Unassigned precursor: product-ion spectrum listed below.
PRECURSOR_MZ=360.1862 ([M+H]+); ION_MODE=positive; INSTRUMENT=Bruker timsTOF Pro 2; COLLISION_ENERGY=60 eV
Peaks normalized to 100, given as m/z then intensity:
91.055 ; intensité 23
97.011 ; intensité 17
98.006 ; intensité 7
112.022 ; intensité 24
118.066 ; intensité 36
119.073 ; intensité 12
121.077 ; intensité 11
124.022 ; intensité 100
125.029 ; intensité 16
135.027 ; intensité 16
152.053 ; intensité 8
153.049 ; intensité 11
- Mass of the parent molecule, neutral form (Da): 359.1780
- Parent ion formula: C18H26N5OS+
- Propose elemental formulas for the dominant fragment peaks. 153.049 C7H9N2S+, 152.053 C8H10NS+, 135.027 C8H7S+, 124.022 C6H6NS+, 121.077 C7H9N2+, 118.066 C8H8N+, 112.022 C5H6NS+, 98.006 C4H4NS+
- Propose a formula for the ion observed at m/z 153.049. C7H9N2S+
- Give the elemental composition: C18H25N5OS
- Index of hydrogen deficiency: 9
- Which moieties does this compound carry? lactam, secondary amine, pyrazole, thiazole
- Structure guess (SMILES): CN1C(=O)CC(CNCc2cnc(C3CCC3)s2)C1c1cnn(C)c1
